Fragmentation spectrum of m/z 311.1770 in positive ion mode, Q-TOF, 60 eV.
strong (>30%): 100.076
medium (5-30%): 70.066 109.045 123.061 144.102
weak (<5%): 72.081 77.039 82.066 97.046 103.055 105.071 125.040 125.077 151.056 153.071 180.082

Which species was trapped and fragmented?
[M+H]+
So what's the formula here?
C16H23FN2O3
Formula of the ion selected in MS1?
C16H24FN2O3+
2D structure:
OC(CN1CCOCC1)CN1CCOc2cccc(F)c2C1
